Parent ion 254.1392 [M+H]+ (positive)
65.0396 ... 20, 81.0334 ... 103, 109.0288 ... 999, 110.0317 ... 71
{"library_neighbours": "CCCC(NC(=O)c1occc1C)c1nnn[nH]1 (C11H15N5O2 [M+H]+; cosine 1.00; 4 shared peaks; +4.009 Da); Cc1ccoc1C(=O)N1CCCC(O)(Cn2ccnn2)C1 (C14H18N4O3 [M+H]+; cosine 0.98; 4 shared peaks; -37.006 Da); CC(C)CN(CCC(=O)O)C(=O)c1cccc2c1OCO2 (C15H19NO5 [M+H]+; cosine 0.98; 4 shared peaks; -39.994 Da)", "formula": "C13H19NO4", "smiles": "Cc1ccoc1C(=O)N(CCC(=O)O)CC(C)C", "instrument": "Bruker timsTOF Pro 2", "collision_energy": "60 eV", "ccs": "153.0"}
